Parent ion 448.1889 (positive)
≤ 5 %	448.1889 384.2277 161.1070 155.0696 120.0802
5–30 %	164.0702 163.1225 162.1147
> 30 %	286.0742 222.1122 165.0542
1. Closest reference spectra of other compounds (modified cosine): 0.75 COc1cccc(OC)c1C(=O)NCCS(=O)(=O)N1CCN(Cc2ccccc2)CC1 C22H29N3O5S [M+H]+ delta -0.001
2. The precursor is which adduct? [M+H]+
3. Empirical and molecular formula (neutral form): C22H29N3O5S
4. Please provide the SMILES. COc1cc(OC)cc(C(=O)NCCCS(=O)(=O)N2CCN(c3ccccc3)CC2)c1
5. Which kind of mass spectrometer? Orbitrap ID-X
6. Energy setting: 30% (normalized)
